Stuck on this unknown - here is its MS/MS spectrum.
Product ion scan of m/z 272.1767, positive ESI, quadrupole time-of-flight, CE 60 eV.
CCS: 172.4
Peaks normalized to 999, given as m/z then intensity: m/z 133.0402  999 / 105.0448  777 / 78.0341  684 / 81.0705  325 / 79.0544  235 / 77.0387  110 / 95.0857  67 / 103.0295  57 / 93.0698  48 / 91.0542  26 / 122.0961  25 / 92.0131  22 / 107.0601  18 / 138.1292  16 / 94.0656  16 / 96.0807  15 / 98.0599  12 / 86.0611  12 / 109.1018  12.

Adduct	[M+H]+
Neutral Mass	271.1685
Precursor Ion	C16H22N3O+
Formula	C16H21N3O
Rdbe	8
Groups	amide; nitrile; pyrrolidine
Smiles	O=C(c1cc(C#N)cn1C)N1CCC2(CCCCC2)C1
